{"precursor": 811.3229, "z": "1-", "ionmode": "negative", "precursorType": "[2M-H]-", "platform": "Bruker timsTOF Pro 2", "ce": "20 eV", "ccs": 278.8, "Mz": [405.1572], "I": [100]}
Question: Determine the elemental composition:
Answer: C22H22N4O4
Question: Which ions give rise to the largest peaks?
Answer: 405.1572 C22H21N4O4-
